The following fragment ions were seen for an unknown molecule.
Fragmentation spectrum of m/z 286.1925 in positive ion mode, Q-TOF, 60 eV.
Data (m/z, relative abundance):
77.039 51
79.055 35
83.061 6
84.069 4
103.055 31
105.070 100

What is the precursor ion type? [M+H]+. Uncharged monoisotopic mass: 285.1841. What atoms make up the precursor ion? C17H24N3O+. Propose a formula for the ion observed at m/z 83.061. C4H7N2+. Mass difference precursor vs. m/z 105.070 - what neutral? C9H15N3O. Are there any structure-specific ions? 77.039 = phenyl. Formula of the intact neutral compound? C17H23N3O. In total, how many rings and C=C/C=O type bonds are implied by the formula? 8. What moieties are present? tertiary amine; benzene ring; piperazine. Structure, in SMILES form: Cc1cc(CN2CCN(Cc3ccccc3C)CC2)no1.
